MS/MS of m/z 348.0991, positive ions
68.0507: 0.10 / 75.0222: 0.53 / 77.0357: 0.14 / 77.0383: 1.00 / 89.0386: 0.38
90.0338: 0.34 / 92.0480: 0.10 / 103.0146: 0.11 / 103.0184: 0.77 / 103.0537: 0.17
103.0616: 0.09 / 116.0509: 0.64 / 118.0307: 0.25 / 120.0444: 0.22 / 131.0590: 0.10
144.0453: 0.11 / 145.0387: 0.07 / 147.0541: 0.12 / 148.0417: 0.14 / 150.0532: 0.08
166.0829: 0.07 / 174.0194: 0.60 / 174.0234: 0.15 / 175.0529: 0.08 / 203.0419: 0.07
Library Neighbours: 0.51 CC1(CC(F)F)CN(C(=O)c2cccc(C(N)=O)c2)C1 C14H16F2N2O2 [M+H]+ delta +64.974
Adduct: [M+H]+
Candidate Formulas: C15H20F2NO2PS (-0.6 ppm), C19H13N3O4 (+3.5 ppm), C12H10FN9O3 (+8.0 ppm); 89 CHNOPSFCl formulas within 10 ppm
Formula: C19H13N3O4
Fragments: 174.0194 C9H4NO3+, 116.0509 C8H6N+, 103.0184 C7H3O+, 77.0383 C6H5+, 75.0222 C6H3+
Diagnostic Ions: 77.0383 = phenyl
Smiles: CN1C(=O)c2ccc(NC(=O)c3cc(-c4ccccc4)no3)cc2C1=O
Instrument: Bruker timsTOF Pro 2
Collision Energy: 60 eV
Ccs: 191.0
